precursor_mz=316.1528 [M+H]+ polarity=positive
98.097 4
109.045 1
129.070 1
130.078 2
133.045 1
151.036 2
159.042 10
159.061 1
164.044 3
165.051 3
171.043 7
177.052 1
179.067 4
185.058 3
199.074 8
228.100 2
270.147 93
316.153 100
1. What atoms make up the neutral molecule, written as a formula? C16H20F3NO2
2. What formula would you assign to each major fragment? 270.147 C15H19F3N+, 199.074 C11H10F3+, 159.042 C8H6F3+
3. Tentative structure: c1cc(C(F)(F)F)ccc1C1CCN(C(CC)C(=O)O)CC1
4. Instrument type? Bruker timsTOF Pro 2
5. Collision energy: 20/40/60 eV combined
6. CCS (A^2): 175.4
